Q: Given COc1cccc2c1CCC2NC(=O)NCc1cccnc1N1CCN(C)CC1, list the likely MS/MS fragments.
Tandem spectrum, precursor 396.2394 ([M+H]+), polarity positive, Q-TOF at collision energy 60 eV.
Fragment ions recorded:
mz[82.066]=0.133
mz[91.055]=0.084
mz[92.050]=0.174
mz[98.084]=0.071
mz[121.077]=0.257
mz[133.077]=1.000
mz[147.085]=0.192
mz[176.083]=0.069
